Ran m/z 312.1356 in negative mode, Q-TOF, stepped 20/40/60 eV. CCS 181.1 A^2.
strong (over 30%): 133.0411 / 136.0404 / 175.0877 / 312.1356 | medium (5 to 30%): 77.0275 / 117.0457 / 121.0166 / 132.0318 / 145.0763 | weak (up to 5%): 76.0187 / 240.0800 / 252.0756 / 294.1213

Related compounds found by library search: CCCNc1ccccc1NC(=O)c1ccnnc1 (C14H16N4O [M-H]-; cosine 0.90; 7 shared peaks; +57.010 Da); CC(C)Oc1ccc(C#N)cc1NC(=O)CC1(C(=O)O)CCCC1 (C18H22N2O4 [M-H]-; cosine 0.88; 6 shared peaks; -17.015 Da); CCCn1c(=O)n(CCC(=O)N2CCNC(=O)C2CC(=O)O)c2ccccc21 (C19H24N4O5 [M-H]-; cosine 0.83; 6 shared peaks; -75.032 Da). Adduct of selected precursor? [M-H]-. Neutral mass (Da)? 313.1426. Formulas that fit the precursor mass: C17H19N3O3 (+0.8 ppm), C10H25ClN5O2P (-1.8 ppm), C14H23ClF3NO (+2.7 ppm), C15H24NO4P (-4.5 ppm), C12H28ClN3S2 (+5.0 ppm); 36 CHNOPSFCl formulas within 10 ppm. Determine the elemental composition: C17H19N3O3. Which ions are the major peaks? 175.0877 C10H11N2O-, 136.0404 C7H6NO2-, 133.0411 C7H5N2O-, 132.0318 C7H4N2O-, 121.0166 C6H3NO2-. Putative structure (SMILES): CCCNc1ccccc1NC(=O)c1ccc(C(=O)OC)nc1.
